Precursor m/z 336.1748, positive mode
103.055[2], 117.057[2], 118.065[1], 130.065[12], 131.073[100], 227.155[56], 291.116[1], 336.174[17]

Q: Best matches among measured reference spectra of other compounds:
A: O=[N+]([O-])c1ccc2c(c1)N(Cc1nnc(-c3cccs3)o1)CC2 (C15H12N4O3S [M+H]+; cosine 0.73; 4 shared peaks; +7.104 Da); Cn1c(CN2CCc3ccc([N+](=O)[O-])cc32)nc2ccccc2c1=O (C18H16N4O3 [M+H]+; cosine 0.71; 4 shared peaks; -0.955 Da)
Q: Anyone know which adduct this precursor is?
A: [M+H]+
Q: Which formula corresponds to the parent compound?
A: C17H25N3O2S
Q: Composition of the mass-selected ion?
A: C17H26N3O2S+
Q: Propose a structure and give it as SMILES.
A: c1(S(=O)(=O)NCC)ccc2c(c1)N(CC(C)(C)CCC#N)CC2
Q: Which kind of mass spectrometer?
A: Bruker timsTOF Pro 2
Q: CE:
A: 20/40/60 eV combined
Q: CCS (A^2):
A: 175.6
